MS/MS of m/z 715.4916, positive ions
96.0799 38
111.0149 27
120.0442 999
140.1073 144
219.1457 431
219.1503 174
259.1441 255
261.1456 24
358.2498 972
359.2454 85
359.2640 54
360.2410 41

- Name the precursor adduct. [2M+H]+
- Calc. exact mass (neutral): 357.2416
- Molecular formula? C21H31N3O2
- Which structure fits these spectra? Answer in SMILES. O=C(CCC1CCNCC1)Nc1ccc(C(=O)N2CCCCCC2)cc1
- Instrument: Bruker timsTOF Pro 2
- Which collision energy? 60 eV
- CCS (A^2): 276.8
